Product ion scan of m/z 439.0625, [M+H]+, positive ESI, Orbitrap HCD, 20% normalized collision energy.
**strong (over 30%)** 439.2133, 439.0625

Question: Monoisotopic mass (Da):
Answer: 438.0553
Question: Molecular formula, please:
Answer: C21H15ClN4O3S
